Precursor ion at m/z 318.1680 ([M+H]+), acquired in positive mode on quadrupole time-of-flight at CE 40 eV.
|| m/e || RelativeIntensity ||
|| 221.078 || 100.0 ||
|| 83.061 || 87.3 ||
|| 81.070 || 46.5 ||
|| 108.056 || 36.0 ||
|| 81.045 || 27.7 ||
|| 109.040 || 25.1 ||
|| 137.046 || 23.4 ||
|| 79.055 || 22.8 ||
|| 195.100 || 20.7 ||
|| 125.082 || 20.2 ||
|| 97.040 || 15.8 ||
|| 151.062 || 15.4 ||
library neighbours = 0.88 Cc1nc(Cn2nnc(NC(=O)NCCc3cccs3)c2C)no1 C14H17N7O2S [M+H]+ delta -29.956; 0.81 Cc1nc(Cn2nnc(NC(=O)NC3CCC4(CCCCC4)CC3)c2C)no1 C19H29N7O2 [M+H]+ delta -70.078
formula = C14H19N7O2
smiles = Cc1nc(Cn2nnc(NC(=O)NC3CC=CCC3)c2C)no1
